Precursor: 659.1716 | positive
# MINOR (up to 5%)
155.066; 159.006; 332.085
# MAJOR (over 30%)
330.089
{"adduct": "[2M+H]+", "formula": "C14H14F3N3OS", "smiles": "CC(C)(C)c1nnc(CNC(=O)c2ccc(F)c(F)c2F)s1", "instrument": "Bruker timsTOF Pro 2", "collision_energy": "40 eV", "ccs": "238.3"}
